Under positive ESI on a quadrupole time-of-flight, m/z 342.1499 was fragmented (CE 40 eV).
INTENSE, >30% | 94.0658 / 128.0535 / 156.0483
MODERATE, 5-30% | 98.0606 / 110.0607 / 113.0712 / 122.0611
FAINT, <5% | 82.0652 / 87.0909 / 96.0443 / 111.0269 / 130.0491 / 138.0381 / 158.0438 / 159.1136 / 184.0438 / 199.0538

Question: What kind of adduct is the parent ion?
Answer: [M+H]+
Question: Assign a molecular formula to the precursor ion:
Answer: C15H24N3O4S+
Question: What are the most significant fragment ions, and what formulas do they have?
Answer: 156.0483 C7H10NOS+, 128.0535 C6H10NS+, 94.0658 C6H8N+
Question: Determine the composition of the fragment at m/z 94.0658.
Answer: C6H8N+
Question: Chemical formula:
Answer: C15H23N3O4S
Question: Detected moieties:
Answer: amide; lactam; carbamate; thioether; piperazine
Question: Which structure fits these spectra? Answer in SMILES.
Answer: C1(C(=O)N2CCN(C(=O)OCC)CC2)CSC2(C)CCC(=O)N12
